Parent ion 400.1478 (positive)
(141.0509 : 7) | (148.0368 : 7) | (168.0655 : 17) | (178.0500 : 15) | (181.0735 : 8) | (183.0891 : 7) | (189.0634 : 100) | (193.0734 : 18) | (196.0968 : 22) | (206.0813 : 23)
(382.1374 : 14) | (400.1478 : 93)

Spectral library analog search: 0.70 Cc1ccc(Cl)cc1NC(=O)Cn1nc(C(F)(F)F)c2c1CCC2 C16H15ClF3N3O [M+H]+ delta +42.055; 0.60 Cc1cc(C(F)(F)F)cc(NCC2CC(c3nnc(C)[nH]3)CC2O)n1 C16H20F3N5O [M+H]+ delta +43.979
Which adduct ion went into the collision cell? [M+H]+
Mass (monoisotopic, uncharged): 399.1406
Candidate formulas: C18H20F3N3O4 (-0.2 ppm), C23H23ClFNO2 (+1.0 ppm), C15H30ClN3O3S2 (-3.0 ppm); 70 CHNOPSFCl formulas within 5 ppm
Suggest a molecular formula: C18H20F3N3O4
SMILES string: COc1cc(NC(=O)Cn2nc(C(F)(F)F)c3c2CCC3)cc(OC)c1OC
MS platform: Orbitrap ID-X
Which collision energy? stepped or merged NCE 20/30/60
